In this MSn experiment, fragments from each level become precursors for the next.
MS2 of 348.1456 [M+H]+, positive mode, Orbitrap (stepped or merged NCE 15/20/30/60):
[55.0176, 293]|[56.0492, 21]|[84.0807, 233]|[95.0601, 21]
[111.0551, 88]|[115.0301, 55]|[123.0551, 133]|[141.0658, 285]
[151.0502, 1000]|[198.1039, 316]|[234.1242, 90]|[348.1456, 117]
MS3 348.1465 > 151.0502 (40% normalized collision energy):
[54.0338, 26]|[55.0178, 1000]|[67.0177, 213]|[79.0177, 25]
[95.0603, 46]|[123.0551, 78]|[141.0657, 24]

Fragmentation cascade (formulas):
C16H19FN5O3+ -(C9H12FN3O)-> C7H7N2O2+
Formula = C16H18FN5O3
Smiles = Cc1cc(=O)n(CC(=O)N2CCC(Oc3ncc(F)cn3)CC2)cn1
